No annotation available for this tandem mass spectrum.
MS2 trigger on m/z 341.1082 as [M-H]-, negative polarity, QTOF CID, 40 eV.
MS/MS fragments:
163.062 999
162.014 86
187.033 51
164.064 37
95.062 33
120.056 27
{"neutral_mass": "342.1150", "formula": "C17H18N4O2S", "rdbe": "11", "groups": "amide, methoxy, benzene ring, pyrazole, thiazole", "smiles": "COc1ccc(C)cc1-c1csc(NC(=O)c2cnn(C)c2C)n1"}
